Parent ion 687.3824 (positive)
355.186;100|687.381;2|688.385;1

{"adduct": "[2M+Na]+", "formula": "C16H24N6O2", "fragments": "355.186 C16H24N6NaO2+", "rdbe": "8", "instrument": "Bruker timsTOF Pro 2", "collision_energy": "20 eV", "ccs": "249.4"}
